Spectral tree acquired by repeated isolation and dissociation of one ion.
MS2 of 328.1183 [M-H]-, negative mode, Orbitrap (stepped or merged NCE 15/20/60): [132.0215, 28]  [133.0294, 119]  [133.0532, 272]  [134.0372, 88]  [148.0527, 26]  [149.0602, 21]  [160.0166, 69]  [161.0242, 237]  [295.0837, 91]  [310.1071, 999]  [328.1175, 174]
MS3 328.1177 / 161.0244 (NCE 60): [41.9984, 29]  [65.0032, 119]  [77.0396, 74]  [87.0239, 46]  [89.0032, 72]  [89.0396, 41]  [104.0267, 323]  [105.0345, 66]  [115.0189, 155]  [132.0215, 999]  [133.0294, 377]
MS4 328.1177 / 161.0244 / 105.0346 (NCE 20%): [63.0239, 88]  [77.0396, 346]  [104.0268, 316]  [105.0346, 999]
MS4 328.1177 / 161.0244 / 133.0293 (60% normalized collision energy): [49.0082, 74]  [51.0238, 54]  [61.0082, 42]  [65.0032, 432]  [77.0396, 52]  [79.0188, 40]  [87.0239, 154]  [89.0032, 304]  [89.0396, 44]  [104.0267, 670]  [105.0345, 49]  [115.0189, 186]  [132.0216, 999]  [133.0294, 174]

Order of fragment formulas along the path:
C18H18NO5-, minus C9H13NO2 gives C9H5O3-, minus C2O2 gives C7H5O-
C18H18NO5-, minus C9H13NO2 gives C9H5O3-, minus CO gives C8H5O2-
{"formula": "C18H19NO5", "class": "Cinnamic acids and derivatives / Hydroxycinnamic acids and derivatives", "name": "N-Feruloyloctopamine", "smiles": "COc1cc(C=CC(=O)NCC(O)c2ccc(O)cc2)ccc1O"}
